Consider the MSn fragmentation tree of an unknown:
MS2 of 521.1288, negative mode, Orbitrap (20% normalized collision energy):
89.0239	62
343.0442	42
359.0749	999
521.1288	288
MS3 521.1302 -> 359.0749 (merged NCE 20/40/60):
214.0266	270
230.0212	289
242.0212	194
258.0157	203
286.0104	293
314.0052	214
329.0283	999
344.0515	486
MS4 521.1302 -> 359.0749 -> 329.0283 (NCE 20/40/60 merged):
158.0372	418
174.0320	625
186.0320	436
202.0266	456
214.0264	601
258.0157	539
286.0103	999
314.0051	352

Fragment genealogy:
C24H25O13- -(C6H10O5)-> C18H15O8- -(C2H6)-> C16H9O8-
ADDUCT	[M-H]-
FORMULA	C24H26O13
SMILES	COc1c(OC2OC(CO)C(O)C(O)C2O)cc2occ(-c3cc(O)c(OC)cc3OC)c(=O)c2c1O
